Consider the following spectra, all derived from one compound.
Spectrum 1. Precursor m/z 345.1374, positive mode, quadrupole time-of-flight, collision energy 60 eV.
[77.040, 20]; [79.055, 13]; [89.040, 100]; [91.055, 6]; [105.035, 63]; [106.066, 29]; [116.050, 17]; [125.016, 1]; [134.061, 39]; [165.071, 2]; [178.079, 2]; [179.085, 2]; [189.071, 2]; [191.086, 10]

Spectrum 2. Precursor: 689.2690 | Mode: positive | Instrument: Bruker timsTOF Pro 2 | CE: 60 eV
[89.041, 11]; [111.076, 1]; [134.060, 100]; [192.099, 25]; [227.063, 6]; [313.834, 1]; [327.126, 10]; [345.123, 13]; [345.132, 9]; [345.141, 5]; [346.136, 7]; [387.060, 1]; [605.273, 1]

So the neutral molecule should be 344.1301 from 345.1374 as [M+H]+; 344.1309 from 689.2690 as [2M+H]+.
FORMULA	C19H21ClN2O2
FRAGMENTS	from the [M+H]+ precursor, 134.061 C8H8NO+; 106.066 C7H8N+; 105.035 C7H5O+; 89.040 C7H5+; 77.040 C6H5+
SMILES	CC1COC(c2ccccc2Cl)CN1C(=O)c1ccc(CN)cc1
